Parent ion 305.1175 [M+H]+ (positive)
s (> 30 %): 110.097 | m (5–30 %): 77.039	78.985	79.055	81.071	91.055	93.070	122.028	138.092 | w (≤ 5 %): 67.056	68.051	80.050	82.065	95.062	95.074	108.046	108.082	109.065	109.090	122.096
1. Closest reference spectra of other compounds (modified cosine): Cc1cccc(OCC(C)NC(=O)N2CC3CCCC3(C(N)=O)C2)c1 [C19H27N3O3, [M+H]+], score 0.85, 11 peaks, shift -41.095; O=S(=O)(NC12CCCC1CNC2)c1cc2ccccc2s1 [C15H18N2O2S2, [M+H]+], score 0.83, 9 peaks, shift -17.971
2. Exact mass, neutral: 304.1093
3. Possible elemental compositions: C7H15F3N6O4 (-1.5 ppm), C12H20N2O5S (+3.1 ppm), C14H17N4O2P (+4.3 ppm), C8H11F3N10 (-5.9 ppm); 50 CHNOPSFCl formulas within 10 ppm
4. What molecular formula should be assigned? C12H20N2O5S
5. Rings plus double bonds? 4
6. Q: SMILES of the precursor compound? CN(CC(=O)N1CC2CCCC2(C(=O)O)C1)S(C)(=O)=O
7. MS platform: Bruker timsTOF Pro 2
8. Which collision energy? 60 eV
